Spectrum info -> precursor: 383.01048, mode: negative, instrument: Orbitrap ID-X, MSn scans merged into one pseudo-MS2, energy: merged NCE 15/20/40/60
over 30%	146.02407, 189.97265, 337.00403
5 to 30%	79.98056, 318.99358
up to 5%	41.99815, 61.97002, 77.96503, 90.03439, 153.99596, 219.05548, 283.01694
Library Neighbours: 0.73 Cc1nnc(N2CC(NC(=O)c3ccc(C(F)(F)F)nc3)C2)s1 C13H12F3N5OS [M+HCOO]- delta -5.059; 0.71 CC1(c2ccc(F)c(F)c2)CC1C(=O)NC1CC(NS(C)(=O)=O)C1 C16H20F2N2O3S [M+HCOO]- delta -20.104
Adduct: [M+HCOO]-
Neutral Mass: 338.0128
Formula: C14H11ClN2O4S
Fragments: 337.00403 C14H10ClN2O4S-; 189.97265 C6H5ClNO2S-; 146.02407 C8H4NO2-
Neutral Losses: CH2O2 (formic acid from the adduct) to 337.00403
Name: chlorthalidone
Smiles: NS(=O)(=O)c1cc(C2(O)NC(=O)c3ccccc32)ccc1Cl
